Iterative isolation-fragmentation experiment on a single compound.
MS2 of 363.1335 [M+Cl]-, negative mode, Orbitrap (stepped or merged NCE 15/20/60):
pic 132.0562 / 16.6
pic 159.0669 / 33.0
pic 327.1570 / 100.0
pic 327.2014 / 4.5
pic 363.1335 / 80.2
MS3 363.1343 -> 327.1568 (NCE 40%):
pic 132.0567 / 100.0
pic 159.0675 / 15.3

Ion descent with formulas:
C16H20ClN6O2- -(ClH)-> C16H19N6O2-
Formula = C16H20N6O2
Smiles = CN1CC(CCNC(=O)Nc2cnn(-c3ccncc3)c2)CC1=O
